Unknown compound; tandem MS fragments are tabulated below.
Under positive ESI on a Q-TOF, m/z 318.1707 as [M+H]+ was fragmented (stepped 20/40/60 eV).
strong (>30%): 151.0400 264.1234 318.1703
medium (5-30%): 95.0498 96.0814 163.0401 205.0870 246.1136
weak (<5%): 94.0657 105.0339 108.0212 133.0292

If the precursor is [M+H]+, then M = 318.1707 - 1.0073 = 317.1634 Da.
The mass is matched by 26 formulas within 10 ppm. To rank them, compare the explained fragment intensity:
C18H23NO4 +2.3 ppm, 100%
C11H23N7O2S +0.1 ppm, 99%
C13H24ClN5O2 +5.0 ppm, 98%
C11H20FN7O3 +7.1 ppm, 96%
Tied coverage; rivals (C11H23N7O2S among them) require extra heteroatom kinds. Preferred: C18H23NO4, +2.3 ppm, RDBE 8.
Main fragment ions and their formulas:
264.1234 C14H18NO4+, loss of C4H6
246.1136 C14H16NO3+, loss of C4H8O
205.0870 C12H13O3+, loss of C6H11NO
163.0401 C9H7O3+, loss of C9H17NO
151.0400 C8H7O3+, loss of C10H17NO
96.0814 C6H10N+, loss of C12H14O4
95.0498 C6H7O+, loss of C12H17NO3
Substructure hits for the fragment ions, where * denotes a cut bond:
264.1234 *Oc1cc(OC)ccc1C(=O)N1CC(O)C2(CC2)C1
246.1136 *c1cc(OC)ccc1C(=O)N1CC(O)C2(CC2)C1
205.0870 *C(=O)c1ccc(OC)cc1OCC1CC1
163.0401 *COc1cc(OC)ccc1C(*)=O
Hence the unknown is COc1ccc(C(=O)N2CC(O)C3(CC3)C2)c(OCC2CC2)c1, corresponding to C18H23NO4.
